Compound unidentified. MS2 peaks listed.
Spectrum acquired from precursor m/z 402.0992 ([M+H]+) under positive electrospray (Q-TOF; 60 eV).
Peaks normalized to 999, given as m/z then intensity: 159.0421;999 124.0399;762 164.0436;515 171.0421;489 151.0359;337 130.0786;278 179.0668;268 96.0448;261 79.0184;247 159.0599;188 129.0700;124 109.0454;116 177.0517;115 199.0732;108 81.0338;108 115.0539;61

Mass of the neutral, [M+H]+ basis: 402.0992 - 1.0073 = 401.0919 Da
Note: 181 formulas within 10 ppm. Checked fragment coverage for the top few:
C17H17F2NO8 -0.7 ppm, 100%
C13H13F6N5O3 -0.8 ppm, 100%
C21H12FN5O3 -1.2 ppm, 100%
C18H18F3NO4S +2.6 ppm, 100%
Fragment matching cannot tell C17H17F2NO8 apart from C18H18F3NO4S; the correct formula is C18H18F3NO4S (+2.6 ppm, RDBE 9).
Explaining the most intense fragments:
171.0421 C9H6F3+, loss of C9H13NO4S
164.0436 C10H6F2+, loss of C8H13FNO4S
159.0421 C8H6F3+, loss of C10H13NO4S
151.0359 C9H5F2+, loss of C9H14FNO4S
124.0399 C6H6NO2+, loss of C12H13F3O2S
This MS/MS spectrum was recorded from CS(=O)(=O)Cc1ccc(C(=O)NC2(c3cccc(C(F)(F)F)c3)CCC2)o1, which has the formula C18H18F3NO4S.
